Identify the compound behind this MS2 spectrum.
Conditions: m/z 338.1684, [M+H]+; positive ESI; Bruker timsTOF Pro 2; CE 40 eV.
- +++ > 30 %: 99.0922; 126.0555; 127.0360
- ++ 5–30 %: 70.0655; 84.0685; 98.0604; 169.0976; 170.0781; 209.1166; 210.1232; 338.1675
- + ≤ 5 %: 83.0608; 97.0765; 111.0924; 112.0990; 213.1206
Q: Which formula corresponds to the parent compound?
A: C17H21F2N3O2
Q: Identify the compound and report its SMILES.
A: O=C1CCC(=O)N1CCN1CCN(Cc2cccc(F)c2F)CC1
